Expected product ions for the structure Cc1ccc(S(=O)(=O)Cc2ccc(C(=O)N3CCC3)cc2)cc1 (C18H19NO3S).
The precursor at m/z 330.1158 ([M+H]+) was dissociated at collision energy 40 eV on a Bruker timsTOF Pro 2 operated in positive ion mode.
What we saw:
118.042 <100>; 175.100 <78>; 90.047 <16>; 147.068 <14>; 146.097 <9>; 228.046 <3>; 89.039 <3>
CCS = 186.1
